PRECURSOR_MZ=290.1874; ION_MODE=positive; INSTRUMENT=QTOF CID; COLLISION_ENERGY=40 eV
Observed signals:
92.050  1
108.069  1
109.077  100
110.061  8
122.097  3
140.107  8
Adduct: [M+H]+. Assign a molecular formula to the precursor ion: C16H24N3O2+. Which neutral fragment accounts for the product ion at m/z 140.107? C8H10N2O. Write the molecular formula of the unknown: C16H23N3O2. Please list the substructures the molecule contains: amide, pyridine, piperidine. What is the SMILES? CC(=O)N1CCC(CCC(=O)Nc2ccncc2C)CC1.
